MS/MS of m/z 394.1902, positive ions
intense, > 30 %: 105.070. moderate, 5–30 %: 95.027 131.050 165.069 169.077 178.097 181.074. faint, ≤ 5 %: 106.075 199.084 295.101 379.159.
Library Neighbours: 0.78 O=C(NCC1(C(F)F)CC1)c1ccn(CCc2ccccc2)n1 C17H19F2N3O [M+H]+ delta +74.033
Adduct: [M+H]+
Formula: C21H23N5O3
Groups: carboxylic acid, amide, benzene ring, piperidine, pyrazole
Smiles: O=C(O)c1cnn(C2CCN(C(=O)c3ccnn3CCc3ccccc3)CC2)c1
Instrument: Bruker timsTOF Pro 2
Collision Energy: 40 eV
Ccs: 197.6
